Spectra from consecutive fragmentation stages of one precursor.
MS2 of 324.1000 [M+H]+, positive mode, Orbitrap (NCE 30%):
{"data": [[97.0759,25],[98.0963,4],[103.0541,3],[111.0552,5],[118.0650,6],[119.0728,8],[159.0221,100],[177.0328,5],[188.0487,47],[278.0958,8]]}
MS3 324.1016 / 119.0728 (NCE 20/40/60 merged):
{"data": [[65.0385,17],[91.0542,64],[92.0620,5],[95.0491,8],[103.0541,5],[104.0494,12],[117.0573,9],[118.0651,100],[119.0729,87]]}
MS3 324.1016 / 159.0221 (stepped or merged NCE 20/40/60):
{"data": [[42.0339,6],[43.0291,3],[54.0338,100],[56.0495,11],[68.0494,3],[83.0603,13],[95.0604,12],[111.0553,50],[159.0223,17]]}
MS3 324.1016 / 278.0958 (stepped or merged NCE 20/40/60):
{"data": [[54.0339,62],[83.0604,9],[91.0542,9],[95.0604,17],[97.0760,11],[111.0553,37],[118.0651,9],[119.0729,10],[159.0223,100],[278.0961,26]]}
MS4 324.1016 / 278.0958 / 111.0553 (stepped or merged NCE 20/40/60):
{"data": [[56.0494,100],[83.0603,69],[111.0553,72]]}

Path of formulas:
C14H18N3O4S+, minus C6H9N2O4S gives C8H9N+
C14H18N3O4S+, minus C9H11NO2 gives C5H7N2O2S+
C14H18N3O4S+, minus CH2O2 gives C13H16N3O2S+
Formula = C14H17N3O4S
Smiles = c1cccc(C(CNS(=O)(=O)c2c(C)cnn2C)C(=O)O)c1
